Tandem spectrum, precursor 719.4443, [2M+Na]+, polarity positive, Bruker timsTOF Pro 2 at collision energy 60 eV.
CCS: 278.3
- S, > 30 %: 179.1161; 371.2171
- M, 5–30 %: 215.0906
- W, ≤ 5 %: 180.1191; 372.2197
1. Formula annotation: C17H28N6O2
2. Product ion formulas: 371.2171 C17H28N6NaO2+, 215.0906 C9H12N4NaO+, 179.1161 C8H16N2NaO+
3. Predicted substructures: lactam, urea
4. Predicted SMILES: CCCN1CCCN(C(=O)Nc2ncn(C3CCCCC3)n2)CC1=O
